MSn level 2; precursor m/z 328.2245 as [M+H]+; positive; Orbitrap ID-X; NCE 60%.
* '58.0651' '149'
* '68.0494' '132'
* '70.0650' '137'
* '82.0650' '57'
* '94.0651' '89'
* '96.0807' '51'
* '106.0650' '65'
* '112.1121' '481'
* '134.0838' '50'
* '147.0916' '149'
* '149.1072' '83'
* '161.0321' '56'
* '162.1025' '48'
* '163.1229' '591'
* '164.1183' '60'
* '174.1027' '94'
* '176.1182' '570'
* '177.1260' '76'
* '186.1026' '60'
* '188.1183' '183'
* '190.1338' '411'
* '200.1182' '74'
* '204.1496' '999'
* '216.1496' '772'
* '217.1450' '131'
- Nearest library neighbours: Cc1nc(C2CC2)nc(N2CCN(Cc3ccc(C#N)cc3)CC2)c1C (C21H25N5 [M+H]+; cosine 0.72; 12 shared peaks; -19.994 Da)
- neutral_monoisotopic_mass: 327.2171
- Top-ranked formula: C17H25N7
- Determine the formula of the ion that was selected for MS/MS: C17H26N7+
- Peak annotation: 216.1496 C13H18N3+, 204.1496 C12H18N3+, 190.1338 C11H16N3+, 188.1183 C11H14N3+, 176.1182 C10H14N3+, 147.0916 C9H11N2+, 70.0650 C4H8N+, 58.0651 C3H8N+
- Assign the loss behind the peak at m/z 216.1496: C4H8N4
- Annotation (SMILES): C1CN(c2nc(C3CC3)nc(C)c2C)CCN1CCn1ccnn1
